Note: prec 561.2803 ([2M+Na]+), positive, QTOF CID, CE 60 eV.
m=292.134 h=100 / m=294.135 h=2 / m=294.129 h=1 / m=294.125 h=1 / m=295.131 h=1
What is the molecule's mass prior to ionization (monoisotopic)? 269.1449
Provide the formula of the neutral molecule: C14H23NO2S
Major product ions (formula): 292.134 C14H23NNaO2S+
